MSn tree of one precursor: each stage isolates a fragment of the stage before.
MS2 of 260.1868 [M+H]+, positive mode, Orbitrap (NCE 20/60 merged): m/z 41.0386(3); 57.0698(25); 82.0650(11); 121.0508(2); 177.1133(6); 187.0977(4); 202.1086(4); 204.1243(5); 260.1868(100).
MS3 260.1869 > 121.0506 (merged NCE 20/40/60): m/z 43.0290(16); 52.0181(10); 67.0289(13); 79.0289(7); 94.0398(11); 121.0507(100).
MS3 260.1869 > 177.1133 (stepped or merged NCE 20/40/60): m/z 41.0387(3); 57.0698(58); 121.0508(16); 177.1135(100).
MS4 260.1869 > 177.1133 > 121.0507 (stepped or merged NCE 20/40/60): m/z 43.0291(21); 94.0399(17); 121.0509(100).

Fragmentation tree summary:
C14H22N5+ -(C9H17N)-> C5H5N4+
C14H22N5+ -(C5H9N)-> C9H13N4+ -(C4H8)-> C5H5N4+
Empirical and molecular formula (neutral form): C14H21N5
Enter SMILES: CC(C)(C)c1ccc2nnc(C3CCNCC3)n2n1
